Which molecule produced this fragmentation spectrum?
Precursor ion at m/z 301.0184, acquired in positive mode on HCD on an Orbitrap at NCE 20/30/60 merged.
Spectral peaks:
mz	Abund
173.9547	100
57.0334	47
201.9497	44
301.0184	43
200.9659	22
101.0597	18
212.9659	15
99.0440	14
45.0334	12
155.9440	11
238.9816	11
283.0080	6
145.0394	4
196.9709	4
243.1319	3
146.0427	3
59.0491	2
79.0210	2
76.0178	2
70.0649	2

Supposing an [M+H]+ ion, M works out to 301.0184 - 1.0073 = 300.0111 Da.
The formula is C11H13BrN2O3 (+0.6 ppm, RDBE 6).
Annotated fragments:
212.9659 C7H6BrN2O+, loss of C4H8O2
200.9659 C6H6BrN2O+, loss of C5H8O2
155.9440 C5H3BrN+, loss of C6H11NO3
101.0597 C5H9O2+, loss of C6H5BrN2O
99.0440 C5H7O2+, loss of C6H7BrN2O
57.0334 C3H5O+, loss of C8H9BrN2O2
45.0334 C2H5O+, loss of C9H9BrN2O2
Annotation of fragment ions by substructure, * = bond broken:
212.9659 *CNC(=O)c1ncccc1Br
200.9659 *NC(=O)c1ncccc1Br
155.9440 *c1ncccc1Br
101.0597 *CC1COCCO1
Spectrum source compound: O=C(NCC1COCCO1)c1ncccc1Br, C11H13BrN2O3.
